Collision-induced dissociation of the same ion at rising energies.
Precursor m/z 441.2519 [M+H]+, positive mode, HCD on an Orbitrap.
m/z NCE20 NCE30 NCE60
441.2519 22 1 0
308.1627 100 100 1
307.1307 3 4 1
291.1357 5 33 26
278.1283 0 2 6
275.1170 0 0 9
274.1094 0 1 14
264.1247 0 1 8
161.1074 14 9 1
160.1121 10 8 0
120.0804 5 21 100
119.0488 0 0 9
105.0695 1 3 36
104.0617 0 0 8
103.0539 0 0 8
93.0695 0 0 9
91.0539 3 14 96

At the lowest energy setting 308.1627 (C16H18N7+) is the base peak; at the highest, 120.0804 (C8H10N+) is.
FRAGMENTS: 308.1627 C16H18N7+, 291.1357 C16H15N6+, 274.1094 C16H12N5+, 161.1074 C10H13N2+, 120.0804 C8H10N+, 105.0695 C8H9+, 91.0539 C7H7+
FORMULA: C25H28N8
SMILES: NCc1cccc(CNc2ncnc3c(N4CCN(Cc5ccccc5)CC4)ncnc23)c1
